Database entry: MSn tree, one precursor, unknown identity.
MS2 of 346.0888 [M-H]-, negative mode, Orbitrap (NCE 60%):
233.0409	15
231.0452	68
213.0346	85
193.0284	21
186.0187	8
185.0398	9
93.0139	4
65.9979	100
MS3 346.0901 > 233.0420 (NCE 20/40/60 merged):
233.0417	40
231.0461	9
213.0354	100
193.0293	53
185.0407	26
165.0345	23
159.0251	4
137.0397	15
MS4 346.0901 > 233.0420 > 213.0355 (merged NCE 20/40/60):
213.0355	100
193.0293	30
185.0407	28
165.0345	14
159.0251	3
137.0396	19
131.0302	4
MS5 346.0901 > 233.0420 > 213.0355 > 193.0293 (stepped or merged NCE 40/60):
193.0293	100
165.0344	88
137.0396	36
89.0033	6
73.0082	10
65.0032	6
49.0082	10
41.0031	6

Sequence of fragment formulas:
C18H14F2NO4- -(C5H7NO2)-> C13H7F2O2- -(FH)-> C13H6FO2- -(FH)-> C13H5O2-
FORMULA: C18H15F2NO4
CLASS: Phenylpropanoids and polyketides > Neoflavonoids
SMILES: CCOC(=O)C1=C(N)Oc2cc(O)ccc2C1c1ccc(F)cc1F
